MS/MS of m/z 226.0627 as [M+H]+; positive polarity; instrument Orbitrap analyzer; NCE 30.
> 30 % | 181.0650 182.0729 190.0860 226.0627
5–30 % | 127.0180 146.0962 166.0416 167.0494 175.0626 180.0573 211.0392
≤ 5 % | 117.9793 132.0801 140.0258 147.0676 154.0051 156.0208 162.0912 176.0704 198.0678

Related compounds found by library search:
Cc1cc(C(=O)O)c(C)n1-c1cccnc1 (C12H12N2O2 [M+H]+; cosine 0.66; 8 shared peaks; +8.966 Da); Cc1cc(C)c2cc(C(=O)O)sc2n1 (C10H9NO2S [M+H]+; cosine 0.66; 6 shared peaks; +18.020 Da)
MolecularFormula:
C11H12ClNO2
Predicted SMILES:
c1nccc(C2C(C(=O)O)C2(C)C)c1Cl
